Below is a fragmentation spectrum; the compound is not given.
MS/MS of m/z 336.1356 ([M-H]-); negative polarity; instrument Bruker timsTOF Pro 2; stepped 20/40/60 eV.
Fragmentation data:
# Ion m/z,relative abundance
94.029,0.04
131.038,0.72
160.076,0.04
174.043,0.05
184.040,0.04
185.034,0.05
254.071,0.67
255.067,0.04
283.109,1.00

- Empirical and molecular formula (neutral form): C19H19N3O3
- Groups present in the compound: amide, nitrile, benzene ring, indole, furan
- Give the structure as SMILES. c1c(C(=O)N(CCC#N)Cc2ccco2)[nH]c2cc(OCC)ccc12
